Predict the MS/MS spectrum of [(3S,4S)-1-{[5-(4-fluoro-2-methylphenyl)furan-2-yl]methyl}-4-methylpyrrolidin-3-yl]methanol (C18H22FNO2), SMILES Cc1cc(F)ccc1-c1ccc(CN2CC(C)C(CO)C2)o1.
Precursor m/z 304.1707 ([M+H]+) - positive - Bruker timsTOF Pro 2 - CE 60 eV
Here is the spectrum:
tall, > 30 %: 146.0533
medium, 5–30 %: 109.0452 133.0458 137.0401 145.0456 159.0610 189.0712
short, ≤ 5 %: 79.0179 115.0547 141.0705 160.0667 161.0764
CCS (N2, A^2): 174.8
